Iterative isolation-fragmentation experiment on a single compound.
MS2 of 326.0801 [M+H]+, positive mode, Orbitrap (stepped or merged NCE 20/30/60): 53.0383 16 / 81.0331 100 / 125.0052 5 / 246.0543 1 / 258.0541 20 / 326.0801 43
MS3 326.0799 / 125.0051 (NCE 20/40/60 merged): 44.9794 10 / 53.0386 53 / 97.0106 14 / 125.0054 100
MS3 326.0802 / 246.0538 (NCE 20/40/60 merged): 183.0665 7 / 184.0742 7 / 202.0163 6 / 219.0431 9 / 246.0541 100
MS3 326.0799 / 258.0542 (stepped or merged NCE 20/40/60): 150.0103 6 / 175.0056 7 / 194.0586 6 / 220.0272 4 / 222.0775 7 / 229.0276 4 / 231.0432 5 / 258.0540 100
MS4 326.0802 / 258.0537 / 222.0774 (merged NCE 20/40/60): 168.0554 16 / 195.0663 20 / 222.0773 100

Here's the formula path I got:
C16H13ClN5O+, minus C5H4O gives C11H9ClN5+
C16H13ClN5O+, minus C4H4O gives C12H9ClN5+, minus ClH gives C12H8N5+
FORMULA	C16H12ClN5O
SMILES	Clc1ccccc1-n1ncc2c(NCc3ccco3)ncnc21
